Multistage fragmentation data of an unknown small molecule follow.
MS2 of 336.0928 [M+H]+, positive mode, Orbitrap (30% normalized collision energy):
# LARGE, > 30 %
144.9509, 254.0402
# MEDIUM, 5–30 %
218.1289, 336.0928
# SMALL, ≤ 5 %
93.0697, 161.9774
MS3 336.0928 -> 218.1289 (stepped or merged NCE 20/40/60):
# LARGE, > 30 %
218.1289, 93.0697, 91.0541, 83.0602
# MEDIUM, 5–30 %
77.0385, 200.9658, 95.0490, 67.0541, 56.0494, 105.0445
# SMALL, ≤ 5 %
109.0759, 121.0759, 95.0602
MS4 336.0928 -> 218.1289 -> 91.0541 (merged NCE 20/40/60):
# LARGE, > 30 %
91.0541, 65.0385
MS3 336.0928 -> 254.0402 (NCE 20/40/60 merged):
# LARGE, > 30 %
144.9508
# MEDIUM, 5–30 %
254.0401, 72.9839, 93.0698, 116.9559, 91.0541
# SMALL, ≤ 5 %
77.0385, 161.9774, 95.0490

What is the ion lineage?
C16H19ClN3OS+ -(C4H3ClS)-> C12H16N3O+ -(C5H9N3O)-> C7H7+
C16H19ClN3OS+ -(C4H6N2)-> C12H13ClNOS+
Write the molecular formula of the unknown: C16H18ClN3OS. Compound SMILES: Cc1cnn(C2CC3CCC(C2)N3C(=O)c2ccc(Cl)s2)c1.
